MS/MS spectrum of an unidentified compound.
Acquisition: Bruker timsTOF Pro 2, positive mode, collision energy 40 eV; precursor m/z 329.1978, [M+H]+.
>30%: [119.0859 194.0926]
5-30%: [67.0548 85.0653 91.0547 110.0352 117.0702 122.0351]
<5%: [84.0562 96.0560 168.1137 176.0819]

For [M+H]+ the neutral molecule weighs 329.1978 - 1.0073 = 328.1905.
formula_candidates=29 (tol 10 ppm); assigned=C18H24N4O2; error=+1.8 ppm; rdbe=9
Working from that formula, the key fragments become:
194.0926 C9H12N3O2+, loss of C9H13N
119.0859 C9H11+, loss of C9H14N4O2
117.0702 C9H9+, loss of C9H16N4O2
110.0352 C4H4N3O+, loss of C14H21NO
91.0547 C7H7+, loss of C11H18N4O2; benzyl/tropylium
85.0653 C5H9O+, loss of C13H16N4O
67.0548 C5H7+, loss of C13H18N4O2
Parts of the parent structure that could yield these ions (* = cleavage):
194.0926 *C(=O)Nc1cnn(CC2CCCO2)c1
119.0859 *CCc1cccc(C)c1
117.0702 *CCc1cccc(C)c1
110.0352 *C(=O)Nc1cnn(*)c1
What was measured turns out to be Cc1cccc(CCNC(=O)Nc2cnn(CC3CCCO3)c2)c1, i.e. C18H24N4O2.
